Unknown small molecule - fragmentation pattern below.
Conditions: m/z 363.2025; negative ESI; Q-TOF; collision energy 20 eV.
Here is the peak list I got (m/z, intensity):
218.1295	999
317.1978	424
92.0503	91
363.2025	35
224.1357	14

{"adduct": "[M+HCOO]-", "formula": "C17H26N4O2", "name": "N-tert-butyl-4-[2-(pyridin-3-yl)acetamido]piperidine-1-carboxamide", "smiles": "CC(C)(C)NC(=O)N1CCC(NC(=O)Cc2cccnc2)CC1"}
